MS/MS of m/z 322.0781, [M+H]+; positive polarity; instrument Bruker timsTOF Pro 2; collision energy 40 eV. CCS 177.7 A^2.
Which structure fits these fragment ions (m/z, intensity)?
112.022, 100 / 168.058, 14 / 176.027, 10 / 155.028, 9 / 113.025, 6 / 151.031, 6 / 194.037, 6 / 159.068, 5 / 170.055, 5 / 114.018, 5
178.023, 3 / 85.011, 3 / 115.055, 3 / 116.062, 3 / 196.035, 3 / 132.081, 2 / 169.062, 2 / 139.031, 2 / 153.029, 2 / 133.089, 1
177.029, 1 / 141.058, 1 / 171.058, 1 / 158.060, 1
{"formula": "C15H16ClN3OS", "rdbe": "9", "smiles": "Cc1cnc(CNC(=O)N2CCc3cc(Cl)ccc3C2)s1", "name": "6-chloro-N-[(5-methyl-1,3-thiazol-2-yl)methyl]-1,2,3,4-tetrahydroisoquinoline-2-carboxamide"}
